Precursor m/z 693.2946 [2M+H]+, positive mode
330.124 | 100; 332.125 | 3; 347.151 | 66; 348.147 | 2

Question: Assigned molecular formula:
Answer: C20H18N4O2
Question: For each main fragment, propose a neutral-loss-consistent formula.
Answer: 347.151 C20H19N4O2+, 330.124 C20H16N3O2+
Question: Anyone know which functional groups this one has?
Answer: amide; benzene ring; pyrazole
Question: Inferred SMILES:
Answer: NC(=O)c1ccn(-c2ccc(NC(=O)C3CCc4ccccc43)cc2)n1
Question: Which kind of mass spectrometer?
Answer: Bruker timsTOF Pro 2
Question: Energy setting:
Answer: 20/40/60 eV combined
Question: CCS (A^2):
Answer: 273.1
